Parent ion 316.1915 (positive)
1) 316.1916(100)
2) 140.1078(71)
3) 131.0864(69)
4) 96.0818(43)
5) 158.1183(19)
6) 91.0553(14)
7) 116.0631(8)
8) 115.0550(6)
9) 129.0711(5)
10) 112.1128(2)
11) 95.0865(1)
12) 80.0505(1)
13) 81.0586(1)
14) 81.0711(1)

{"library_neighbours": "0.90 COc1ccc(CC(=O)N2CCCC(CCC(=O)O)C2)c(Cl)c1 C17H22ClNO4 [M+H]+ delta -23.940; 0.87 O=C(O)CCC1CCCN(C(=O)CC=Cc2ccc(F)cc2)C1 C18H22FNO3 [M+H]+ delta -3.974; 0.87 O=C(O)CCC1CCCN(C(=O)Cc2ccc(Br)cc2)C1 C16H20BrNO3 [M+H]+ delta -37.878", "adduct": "[M+H]+", "candidate_formulas": "C19H25NO3 (+2.5 ppm), C9H26FN7O2S (-3.3 ppm), C9H23F2N7O3 (+3.7 ppm), C13H27F2NO5 (-4.8 ppm), C16H29NO3S (-8.2 ppm); 17 CHNOPSFCl formulas within 10 ppm", "formula": "C19H25NO3", "smiles": "O=C(O)CCC1CCCN(C(=O)Cc2ccc3c(c2)CCC3)C1", "instrument": "Bruker timsTOF Pro 2", "collision_energy": "stepped 20/40/60 eV", "ccs": "180.6"}
